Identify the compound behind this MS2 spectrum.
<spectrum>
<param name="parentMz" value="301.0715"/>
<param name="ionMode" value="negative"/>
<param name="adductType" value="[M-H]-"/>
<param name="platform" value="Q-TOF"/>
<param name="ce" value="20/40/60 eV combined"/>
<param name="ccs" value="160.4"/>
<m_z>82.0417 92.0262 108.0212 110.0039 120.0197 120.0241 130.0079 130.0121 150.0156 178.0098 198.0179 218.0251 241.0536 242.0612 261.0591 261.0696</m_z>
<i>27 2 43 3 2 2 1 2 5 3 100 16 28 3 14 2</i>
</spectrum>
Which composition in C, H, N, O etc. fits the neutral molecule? C12H10F4N4O. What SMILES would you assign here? [nH]1ccc(NC(=O)NC(c2ccc(F)cc2)C(F)(F)F)n1. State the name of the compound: 3-(1H-pyrazol-3-yl)-1-[(1S)-2,2,2-trifluoro-1-(4-fluorophenyl)ethyl]urea.
